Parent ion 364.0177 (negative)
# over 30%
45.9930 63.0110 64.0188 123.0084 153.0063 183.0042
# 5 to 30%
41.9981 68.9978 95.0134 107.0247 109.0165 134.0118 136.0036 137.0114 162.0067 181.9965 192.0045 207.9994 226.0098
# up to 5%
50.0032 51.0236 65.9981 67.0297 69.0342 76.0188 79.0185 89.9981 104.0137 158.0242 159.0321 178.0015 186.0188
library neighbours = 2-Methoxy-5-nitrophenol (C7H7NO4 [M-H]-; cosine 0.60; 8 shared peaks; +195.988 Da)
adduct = [M-H]-
formula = C12H7N5O9
diagnostic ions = 41.9981 = cyanate
class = Nitrophenols
groups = amide, phenol, nitro, benzene ring, furan
smiles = O=C(NN=Cc1ccc([N+](=O)[O-])o1)c1cc([N+](=O)[O-])cc([N+](=O)[O-])c1O
name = Nifursol
instrument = Orbitrap ID-X
collision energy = 60% (normalized)
